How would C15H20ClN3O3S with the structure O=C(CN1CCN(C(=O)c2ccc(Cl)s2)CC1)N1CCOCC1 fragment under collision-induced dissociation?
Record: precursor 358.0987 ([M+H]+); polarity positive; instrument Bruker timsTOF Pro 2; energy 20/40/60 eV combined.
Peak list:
> 72.9839;4
> 98.0838;2 <C5H10N2+>
> 116.9562;3 <C4H2ClS+>
> 144.9515;100 <C5H2ClOS+>
> 187.9938;14 <C7H7ClNOS+>
> 214.0092;6 <C9H9ClNOS+>
> 243.0359;57 <C10H12ClN2OS+>
> 358.0998;47 <C15H21ClN3O3S+>
